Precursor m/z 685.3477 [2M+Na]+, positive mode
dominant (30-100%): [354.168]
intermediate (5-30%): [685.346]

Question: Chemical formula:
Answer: C19H25NO4
Question: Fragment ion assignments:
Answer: 354.168 C19H25NNaO4+
Question: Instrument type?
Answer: Bruker timsTOF Pro 2
Question: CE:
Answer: 20/40/60 eV combined
Question: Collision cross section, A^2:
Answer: 268.4
